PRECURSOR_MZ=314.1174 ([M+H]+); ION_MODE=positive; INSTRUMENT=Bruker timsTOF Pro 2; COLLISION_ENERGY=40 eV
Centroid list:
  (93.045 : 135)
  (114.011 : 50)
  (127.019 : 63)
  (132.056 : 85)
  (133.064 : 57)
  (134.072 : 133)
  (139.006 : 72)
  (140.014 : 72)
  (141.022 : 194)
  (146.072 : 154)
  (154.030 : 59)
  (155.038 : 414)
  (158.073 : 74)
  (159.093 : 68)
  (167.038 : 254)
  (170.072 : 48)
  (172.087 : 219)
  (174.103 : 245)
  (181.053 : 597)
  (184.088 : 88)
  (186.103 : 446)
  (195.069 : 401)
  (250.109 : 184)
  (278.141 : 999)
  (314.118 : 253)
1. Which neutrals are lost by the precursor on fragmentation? ClH (hydrogen chloride) to 278.141
2. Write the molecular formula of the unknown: C16H16ClN5
3. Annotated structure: Clc1cnccc1N1CCCC(c2nnc3ccccn23)C1
